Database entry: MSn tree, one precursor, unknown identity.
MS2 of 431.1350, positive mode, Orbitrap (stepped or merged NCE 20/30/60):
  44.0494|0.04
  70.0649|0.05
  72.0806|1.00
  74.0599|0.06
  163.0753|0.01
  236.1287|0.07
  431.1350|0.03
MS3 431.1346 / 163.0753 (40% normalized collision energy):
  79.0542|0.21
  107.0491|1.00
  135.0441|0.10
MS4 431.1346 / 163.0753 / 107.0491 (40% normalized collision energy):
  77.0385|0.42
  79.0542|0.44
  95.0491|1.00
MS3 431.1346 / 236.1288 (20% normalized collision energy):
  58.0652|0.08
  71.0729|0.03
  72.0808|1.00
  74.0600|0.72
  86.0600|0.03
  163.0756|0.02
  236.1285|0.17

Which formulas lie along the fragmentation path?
C20H23ClF3N2O3+, minus C10H12ClF3N2O gives C10H11O2+, minus C3H4O gives C7H7O+
C20H23ClF3N2O3+, minus C7H5ClF3N gives C13H18NO3+
ADDUCT	[M+H]+
FORMULA	C20H22ClF3N2O3
SMILES	CCOc1cccc(OCCN(C)C)c1C(=O)Nc1ccc(Cl)c(C(F)(F)F)c1
